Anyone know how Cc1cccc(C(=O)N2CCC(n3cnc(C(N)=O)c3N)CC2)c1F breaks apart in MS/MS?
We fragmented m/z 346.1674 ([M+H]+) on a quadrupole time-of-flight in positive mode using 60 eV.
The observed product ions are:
83.0300 6
109.0455 32 C7H6F+
110.0359 2
137.0404 100 C8H6FO+
Collision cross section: 185.1
